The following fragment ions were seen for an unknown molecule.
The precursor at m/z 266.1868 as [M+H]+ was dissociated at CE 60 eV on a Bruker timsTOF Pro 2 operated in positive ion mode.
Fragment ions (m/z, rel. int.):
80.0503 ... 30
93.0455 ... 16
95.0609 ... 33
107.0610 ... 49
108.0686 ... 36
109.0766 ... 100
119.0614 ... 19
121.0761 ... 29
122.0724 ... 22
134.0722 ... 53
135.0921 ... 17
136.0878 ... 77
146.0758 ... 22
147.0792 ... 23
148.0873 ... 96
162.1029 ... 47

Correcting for [M+H]+, the parent compound comes out at 266.1868 - 1.0073 = 265.1795 Da.
Against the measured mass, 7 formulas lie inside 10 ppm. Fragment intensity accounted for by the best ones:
C7H23N9S -0.7 ppm, 3%
C14H23N3O2 +1.9 ppm, 97%
C7H20FN9O +7.7 ppm, 36%
Best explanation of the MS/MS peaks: C14H23N3O2 (+1.9 ppm, RDBE 5).
Breaking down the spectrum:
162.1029 C9H12N3+, loss of C5H12O2
148.0873 C8H10N3+, loss of C6H14O2
136.0878 C7H10N3+, loss of C7H14O2
134.0722 C7H8N3+, loss of C7H16O2
109.0766 C6H9N2+, loss of C8H15NO2
108.0686 C6H8N2+, loss of C8H16NO2
107.0610 C6H7N2+, loss of C8H17NO2
95.0609 C5H7N2+, loss of C9H17NO2
80.0503 C5H6N+, loss of C9H18N2O2
Here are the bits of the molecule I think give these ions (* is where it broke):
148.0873 *CN(C*)c1nc(C)cnc1C
109.0766 *c1nc(C)cnc1C
108.0686 *c1nc(C)cnc1C
107.0610 *c1nc(C)cnc1C
Formula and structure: C14H23N3O2; COCC1CN(c2nc(C)cnc2C)CC(C)(C)O1
